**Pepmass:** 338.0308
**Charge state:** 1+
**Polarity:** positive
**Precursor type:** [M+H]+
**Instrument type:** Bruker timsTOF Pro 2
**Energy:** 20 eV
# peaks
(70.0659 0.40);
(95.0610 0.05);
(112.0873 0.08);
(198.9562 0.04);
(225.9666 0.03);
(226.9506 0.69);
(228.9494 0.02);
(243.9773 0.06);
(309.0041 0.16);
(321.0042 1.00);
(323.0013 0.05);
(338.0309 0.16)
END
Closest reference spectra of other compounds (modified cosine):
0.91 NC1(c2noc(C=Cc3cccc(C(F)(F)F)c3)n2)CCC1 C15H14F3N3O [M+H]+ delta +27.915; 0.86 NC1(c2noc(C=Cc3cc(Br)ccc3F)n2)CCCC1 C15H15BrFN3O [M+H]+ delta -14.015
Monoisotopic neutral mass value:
337.0226
Identify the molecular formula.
C14H13BrFN3O
What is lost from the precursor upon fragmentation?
H3N (ammonia) to 321.0042
DBE:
9
In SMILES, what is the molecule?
c1(Br)ccc(F)c(C=Cc2nc(C3(N)CCC3)no2)c1
